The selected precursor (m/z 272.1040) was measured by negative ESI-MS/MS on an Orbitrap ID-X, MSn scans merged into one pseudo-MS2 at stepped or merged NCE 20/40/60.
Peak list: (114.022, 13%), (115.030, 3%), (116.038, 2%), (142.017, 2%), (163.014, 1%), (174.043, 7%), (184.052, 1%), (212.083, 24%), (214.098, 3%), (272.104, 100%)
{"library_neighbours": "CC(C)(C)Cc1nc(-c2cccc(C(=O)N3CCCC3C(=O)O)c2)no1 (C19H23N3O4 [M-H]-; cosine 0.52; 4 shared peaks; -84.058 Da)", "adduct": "[M-H]-", "formula": "C14H15N3O3", "fragments": "214.098 C12H12N3O-, 212.083 C12H10N3O-, 174.043 C9H6N2O2-, 114.022 C7H2N2-", "smiles": "n1[nH]c2ccc(C(=O)N3CCCC3)cc2c1C(=O)OC"}
